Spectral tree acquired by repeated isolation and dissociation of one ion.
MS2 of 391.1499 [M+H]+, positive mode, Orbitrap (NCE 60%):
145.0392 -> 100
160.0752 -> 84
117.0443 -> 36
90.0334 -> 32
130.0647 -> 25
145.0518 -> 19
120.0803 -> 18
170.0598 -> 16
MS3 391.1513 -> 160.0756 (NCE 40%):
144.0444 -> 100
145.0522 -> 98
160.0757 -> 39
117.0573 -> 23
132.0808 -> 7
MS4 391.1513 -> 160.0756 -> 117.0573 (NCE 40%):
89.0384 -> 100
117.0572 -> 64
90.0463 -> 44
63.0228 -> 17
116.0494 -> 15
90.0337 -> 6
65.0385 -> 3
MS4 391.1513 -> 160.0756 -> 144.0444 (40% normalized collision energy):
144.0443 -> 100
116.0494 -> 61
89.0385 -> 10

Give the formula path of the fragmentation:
C20H19N6O3+ -(C10H9N5O2)-> C10H10NO+ -(C2H3O)-> C8H7N+
C20H19N6O3+ -(C10H9N5O2)-> C10H10NO+ -(CH4)-> C9H6NO+
Formula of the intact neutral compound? C20H18N6O3. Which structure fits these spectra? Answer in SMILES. COC(=O)C(Cc1c[nH]c2ccccc12)NC(=O)c1ccccc1-n1cnnn1.
